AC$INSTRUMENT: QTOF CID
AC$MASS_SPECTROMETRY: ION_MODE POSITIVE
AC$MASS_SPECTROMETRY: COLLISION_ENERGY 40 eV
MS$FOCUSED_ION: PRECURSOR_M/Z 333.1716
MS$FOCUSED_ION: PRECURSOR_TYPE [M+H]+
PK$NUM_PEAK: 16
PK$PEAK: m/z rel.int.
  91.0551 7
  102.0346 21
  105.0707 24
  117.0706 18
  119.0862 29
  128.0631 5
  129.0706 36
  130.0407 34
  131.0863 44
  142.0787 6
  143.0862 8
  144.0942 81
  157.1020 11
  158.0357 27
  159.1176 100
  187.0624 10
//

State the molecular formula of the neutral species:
C20H20N4O
Rings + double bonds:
13
Resolved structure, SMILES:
Cc1cccc(C2CCCN2C(=O)c2nnc3ccccc3n2)c1C
Record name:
3-[2-(2,3-dimethylphenyl)pyrrolidine-1-carbonyl]-1,2,4-benzotriazine
